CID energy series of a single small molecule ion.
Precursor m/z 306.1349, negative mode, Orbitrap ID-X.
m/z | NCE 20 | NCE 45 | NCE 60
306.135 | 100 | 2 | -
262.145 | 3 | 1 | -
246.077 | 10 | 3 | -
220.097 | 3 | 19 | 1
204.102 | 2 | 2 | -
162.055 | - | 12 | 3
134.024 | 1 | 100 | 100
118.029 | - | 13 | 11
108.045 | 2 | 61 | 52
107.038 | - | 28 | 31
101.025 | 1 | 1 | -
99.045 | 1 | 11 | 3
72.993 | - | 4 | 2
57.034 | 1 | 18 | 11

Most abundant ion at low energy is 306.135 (C16H20NO5-); at high energy it is 134.024 (C7H4NO2-).
Question: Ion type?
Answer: [M-H]-
Question: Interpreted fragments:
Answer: 246.077 C13H12NO4-; 220.097 C12H14NO3-; 162.055 C9H8NO2-; 134.024 C7H4NO2-; 118.029 C7H4NO-; 108.045 C6H6NO-; 107.038 C6H5NO-; 99.045 C5H7O2-
Question: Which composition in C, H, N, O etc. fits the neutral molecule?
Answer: C16H21NO5
Question: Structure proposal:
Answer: CCCOc1ccccc1NC(=O)C1CC(C)C(C(=O)O)O1
Question: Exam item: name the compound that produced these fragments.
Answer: rac-(2R,3R,5R)-3-methyl-5-[(2-propoxyphenyl)carbamoyl]oxolane-2-carboxylic acid
